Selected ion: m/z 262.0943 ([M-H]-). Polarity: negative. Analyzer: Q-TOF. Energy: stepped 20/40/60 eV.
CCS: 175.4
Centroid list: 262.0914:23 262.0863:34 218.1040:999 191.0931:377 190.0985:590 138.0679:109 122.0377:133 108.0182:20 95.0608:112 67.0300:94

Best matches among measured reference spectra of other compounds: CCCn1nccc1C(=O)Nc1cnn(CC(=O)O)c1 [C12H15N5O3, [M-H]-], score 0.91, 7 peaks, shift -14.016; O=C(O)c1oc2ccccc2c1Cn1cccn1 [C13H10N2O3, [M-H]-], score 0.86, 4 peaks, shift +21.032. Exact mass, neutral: 263.1018. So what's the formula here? C11H13N5O3. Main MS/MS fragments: 218.1040 C10H12N5O-, 138.0679 C6H8N3O-, 95.0608 C5H7N2-. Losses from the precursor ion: CO2 (carbon dioxide) to 218.1040. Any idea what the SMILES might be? CCn1nccc1C(=O)Nc1cnn(CC(=O)O)c1. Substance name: 2-[4-(1-ethyl-1H-pyrazole-5-amido)-1H-pyrazol-1-yl]acetic acid.
